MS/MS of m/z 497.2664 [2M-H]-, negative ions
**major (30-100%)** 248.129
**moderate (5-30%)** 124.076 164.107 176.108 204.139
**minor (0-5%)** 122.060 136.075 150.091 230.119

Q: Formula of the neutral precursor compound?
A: C14H19NO3
Q: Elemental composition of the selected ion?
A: C28H37N2O6-
Q: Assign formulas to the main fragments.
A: 248.129 C14H18NO3-; 204.139 C13H18NO-; 124.076 C7H10NO-
Q: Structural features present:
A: carboxylic acid, amide
Q: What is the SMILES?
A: C=C1CC(C)(C(=O)NC2CC2C2CC2C(=O)O)C1
Q: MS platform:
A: Bruker timsTOF Pro 2
Q: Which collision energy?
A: stepped 20/40/60 eV
Q: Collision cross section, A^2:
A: 222.1
